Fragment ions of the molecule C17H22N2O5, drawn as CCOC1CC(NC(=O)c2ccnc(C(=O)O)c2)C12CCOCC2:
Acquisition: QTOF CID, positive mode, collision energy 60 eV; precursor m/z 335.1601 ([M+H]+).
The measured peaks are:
**High, above 30% of base peak** 77.0390 [C6H5+]; 78.0342 [C5H4N+]; 83.0495 [C5H7O+]; 91.0547 [C7H7+]; 94.0291 [C5H4NO+]; 119.0609 [C7H7N2+]; 121.0401 [C6H5N2O+]; 147.0559 [C8H7N2O+]; 149.0350 [C7H5N2O2+]
**Mid, 5-30%** 76.0188 [C5H2N+]; 79.0544 [C6H7+]; 84.0576 [C5H8O+]; 93.0698 [C7H9+]; 104.0507 [C7H6N+]; 105.0703 [C8H9+]; 106.0293 [C6H4NO+]; 120.0445 [C7H6NO+]; 122.0239 [C6H4NO2+]; 130.0656 [C9H8N+]; 167.0731
Collision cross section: 186.8
